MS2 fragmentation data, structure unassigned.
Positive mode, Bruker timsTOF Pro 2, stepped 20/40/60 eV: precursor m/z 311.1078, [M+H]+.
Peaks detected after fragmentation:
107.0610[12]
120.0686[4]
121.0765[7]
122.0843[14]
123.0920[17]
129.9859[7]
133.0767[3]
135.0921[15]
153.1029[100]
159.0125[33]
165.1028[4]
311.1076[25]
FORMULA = C14H16ClFN4O
SMILES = Cn1ccnc1C1OCCC1CNc1ncc(Cl)cc1F
